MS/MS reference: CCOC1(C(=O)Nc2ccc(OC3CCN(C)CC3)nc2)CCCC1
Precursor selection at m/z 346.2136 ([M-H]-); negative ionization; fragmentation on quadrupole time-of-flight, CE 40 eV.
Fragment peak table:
#mz,Relative intensity,assignment
346.217,0.03,C19H28N3O3-
248.130,0.05,C14H18NO3-
248.117,0.29,
202.073,0.07,
135.020,1.00,C6H3N2O2-
108.034,0.18,C5H4N2O-
